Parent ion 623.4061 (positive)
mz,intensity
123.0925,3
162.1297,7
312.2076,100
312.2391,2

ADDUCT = [2M+H]+
NEUTRAL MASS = 311.1998
FORMULA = C19H25N3O
SMILES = Cc1n[nH]c(C)c1C(C)C(=O)N1CC(CC)(c2ccccc2)C1
NAME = 2-(3,5-dimethyl-1H-pyrazol-4-yl)-1-(3-ethyl-3-phenylazetidin-1-yl)propan-1-one
INSTRUMENT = Bruker timsTOF Pro 2
COLLISION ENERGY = 40 eV
CCS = 266.7
